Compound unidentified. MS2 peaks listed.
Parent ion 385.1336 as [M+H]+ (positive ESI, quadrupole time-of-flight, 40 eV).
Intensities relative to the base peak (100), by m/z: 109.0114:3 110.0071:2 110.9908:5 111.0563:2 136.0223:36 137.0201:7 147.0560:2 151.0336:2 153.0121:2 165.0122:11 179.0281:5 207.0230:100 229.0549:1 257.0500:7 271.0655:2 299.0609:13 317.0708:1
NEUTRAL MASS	384.1256
FRAGMENTS	299.0609 C14H11N4O2S+; 179.0281 C8H7N2OS+; 165.0122 C7H5N2OS+
FORMULA	C19H20N4O3S
GROUPS	amide; pyridine; thiophene
SMILES	O=C(CCc1nnc(-c2ccsc2)o1)Nc1ccc(OC2CCCC2)nc1
NAME	N-[6-(cyclopentyloxy)pyridin-3-yl]-3-[5-(thiophen-3-yl)-1,3,4-oxadiazol-2-yl]propanamide
